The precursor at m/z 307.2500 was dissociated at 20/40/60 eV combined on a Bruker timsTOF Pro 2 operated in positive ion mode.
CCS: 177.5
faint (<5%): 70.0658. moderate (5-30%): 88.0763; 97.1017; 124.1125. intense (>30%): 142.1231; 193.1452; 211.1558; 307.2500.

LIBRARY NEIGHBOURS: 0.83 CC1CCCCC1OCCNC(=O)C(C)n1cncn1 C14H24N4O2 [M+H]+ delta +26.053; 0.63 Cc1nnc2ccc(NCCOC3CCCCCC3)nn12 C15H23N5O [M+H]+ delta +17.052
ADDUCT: [M+H]+
NEUTRAL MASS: 306.2420
CANDIDATE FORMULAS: C14H31FN4O2 (-1.2 ppm), C17H30N4O (+2.5 ppm), C16H35ClN2O (-3.5 ppm), C14H34N4OS (-8.5 ppm); 7 CHNOPSFCl formulas within 10 ppm
FORMULA: C17H30N4O
FRAGMENTS: 211.1558 C10H19N4O+, 193.1452 C10H17N4+, 142.1231 C8H16NO+, 97.1017 C7H13+, 88.0763 C4H10NO+
SMILES: CC1CCCCC1OCCN1CCCC(Cn2cncn2)C1
